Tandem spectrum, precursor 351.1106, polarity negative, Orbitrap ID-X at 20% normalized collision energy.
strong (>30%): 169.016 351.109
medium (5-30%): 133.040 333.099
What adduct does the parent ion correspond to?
[M-H]-
Elemental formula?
C17H21ClN2O4
Formula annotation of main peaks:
333.099 C17H18ClN2O3-; 169.016 C7H6ClN2O-; 133.040 C7H5N2O-
Best-matching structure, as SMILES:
CC1(C(=O)O)CCC(C(=O)NNC(=O)c2ccccc2Cl)C1(C)C
